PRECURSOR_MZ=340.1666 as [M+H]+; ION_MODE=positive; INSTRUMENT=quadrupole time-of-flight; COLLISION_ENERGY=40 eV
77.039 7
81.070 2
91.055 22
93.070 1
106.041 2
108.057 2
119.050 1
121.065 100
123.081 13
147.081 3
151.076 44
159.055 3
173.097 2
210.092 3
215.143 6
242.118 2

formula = C19H21N3O3
diagnostic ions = 91.055 = benzyl/tropylium, 77.039 = phenyl
groups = amide, methoxy, benzene ring, pyridine, imidazole
smiles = COc1ccc(OC)c(CN(C)C(=O)c2nc(C)n3ccccc23)c1
